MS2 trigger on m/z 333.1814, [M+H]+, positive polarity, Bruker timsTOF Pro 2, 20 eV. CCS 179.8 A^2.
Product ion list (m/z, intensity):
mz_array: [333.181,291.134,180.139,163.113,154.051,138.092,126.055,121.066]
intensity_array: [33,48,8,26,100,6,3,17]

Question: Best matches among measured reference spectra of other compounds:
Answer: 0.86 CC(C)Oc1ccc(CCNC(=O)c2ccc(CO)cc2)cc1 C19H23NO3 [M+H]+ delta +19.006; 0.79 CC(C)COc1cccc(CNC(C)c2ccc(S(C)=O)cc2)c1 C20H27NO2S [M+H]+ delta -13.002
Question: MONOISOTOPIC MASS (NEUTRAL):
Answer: 332.1736
Question: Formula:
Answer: C18H24N2O4
Question: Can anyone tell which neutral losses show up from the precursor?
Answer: C3H6 (propene) to 291.134
Question: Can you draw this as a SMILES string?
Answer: CC(C)Oc1ccc(CCNC(=O)CCN2C(=O)CCC2=O)cc1
